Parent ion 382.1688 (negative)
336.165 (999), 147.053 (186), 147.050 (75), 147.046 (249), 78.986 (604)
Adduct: [M+HCOO]-. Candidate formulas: C13H28ClN5OS (+0.9 ppm), C18H27NO3S (-1.7 ppm), C16H26F3NOS (+5.6 ppm); 33 CHNOPSFCl formulas within 10 ppm. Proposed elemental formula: C18H27NO3S. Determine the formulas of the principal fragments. 336.165 C18H26NO3S-; 147.050 C6H11O2S-; 78.986 CH3O2S-. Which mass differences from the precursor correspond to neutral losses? CH2O2 (formic acid from the adduct) to 336.165. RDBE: 6. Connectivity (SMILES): Cc1ccc(C(C)(C)CNC(=O)CS(=O)(=O)C2CCCC2)cc1. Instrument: Bruker timsTOF Pro 2. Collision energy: stepped 20/40/60 eV. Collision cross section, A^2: 189.4.
